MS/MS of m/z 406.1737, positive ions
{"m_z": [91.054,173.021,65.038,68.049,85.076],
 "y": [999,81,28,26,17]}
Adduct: [M+H]+
Neutral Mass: 405.1664
Formula: C21H22F3N3O2
Fragments: 173.021 C8H4F3O+; 91.054 C7H7+
Diagnostic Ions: 91.054 = benzyl/tropylium
Smiles: O=C(CNC(=O)c1cccc(C(F)(F)F)c1)NC1CCN(Cc2ccccc2)C1
Instrument: Orbitrap ID-X
Collision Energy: NCE 60
